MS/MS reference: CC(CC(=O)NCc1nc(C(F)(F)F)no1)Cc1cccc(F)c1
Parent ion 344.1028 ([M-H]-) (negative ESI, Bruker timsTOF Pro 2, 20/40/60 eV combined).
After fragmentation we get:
intense, >30%: 194.099 [C11H13FNO-]; 344.102 [C15H14F4N3O2-]; 249.104
moderate, 5-30%: 146.017 [C4H2F2N3O-]; 71.025 [C2H3N2O-]; 222.094; 206.099 [C12H13FNO-]
faint, <5%: 98.012; 324.096 [C15H13F3N3O2-]; 109.045 [C7H6F-]; 126.013
